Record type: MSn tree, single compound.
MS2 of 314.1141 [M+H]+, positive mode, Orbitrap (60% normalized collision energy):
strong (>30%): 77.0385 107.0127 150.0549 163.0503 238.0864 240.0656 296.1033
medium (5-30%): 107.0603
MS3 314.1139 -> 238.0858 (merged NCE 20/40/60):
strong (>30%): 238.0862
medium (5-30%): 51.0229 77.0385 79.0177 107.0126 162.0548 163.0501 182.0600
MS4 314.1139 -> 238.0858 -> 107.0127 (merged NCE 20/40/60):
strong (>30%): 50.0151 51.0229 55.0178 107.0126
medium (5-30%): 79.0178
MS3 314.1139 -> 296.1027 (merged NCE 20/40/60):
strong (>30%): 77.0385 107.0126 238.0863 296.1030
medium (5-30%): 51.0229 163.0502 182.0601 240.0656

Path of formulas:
C16H16N3O4+ -(H2O)-> C16H14N3O3+
Deduce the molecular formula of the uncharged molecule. C16H15N3O4. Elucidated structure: n1nc2c(cc1C(=O)Nc1ccc3c(c1)OCCO3)COCC2.
